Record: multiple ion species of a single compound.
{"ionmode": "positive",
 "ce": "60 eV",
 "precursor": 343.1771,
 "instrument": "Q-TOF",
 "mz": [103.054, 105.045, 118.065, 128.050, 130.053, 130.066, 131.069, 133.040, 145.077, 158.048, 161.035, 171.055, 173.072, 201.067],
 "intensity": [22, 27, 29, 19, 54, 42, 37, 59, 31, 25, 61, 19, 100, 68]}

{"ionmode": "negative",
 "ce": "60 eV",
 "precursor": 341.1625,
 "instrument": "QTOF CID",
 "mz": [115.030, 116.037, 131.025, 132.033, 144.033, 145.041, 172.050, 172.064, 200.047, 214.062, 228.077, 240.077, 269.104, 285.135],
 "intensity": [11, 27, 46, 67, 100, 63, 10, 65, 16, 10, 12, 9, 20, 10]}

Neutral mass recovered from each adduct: 342.1698 from 343.1771 as [M+H]+; 342.1698 from 341.1625 as [M-H]-.
formula	C18H22N4O3
fragments	from the [M+H]+ precursor, 201.067 C11H9N2O2+, 173.072 C10H9N2O+, 161.035 C8H5N2O2+, 133.040 C7H5N2O+, 130.053 C8H6N2+
smiles	CCN1CCCN(C(=O)c2ccc3c(c2)[nH]c(=O)n3C2CC2)CC1=O
